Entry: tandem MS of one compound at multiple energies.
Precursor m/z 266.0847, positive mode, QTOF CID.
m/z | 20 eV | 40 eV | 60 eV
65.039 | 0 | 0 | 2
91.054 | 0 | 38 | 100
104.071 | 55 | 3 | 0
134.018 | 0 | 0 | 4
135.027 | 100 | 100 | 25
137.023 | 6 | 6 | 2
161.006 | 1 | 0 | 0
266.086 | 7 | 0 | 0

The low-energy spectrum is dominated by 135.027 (C8H7S+), the high-energy spectrum by 91.054 (C7H7+).
1. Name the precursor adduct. [M+H]+
2. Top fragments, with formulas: 135.027 C8H7S+, 104.071 C4H10NO2+, 91.054 C7H7+
3. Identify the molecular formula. C13H15NO3S
4. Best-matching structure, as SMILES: CCN(CC(=O)O)C(=O)C1CSc2ccccc21
5. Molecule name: 2-[1-(2,3-dihydro-1-benzothiophen-3-yl)-N-ethylformamido]acetic acid
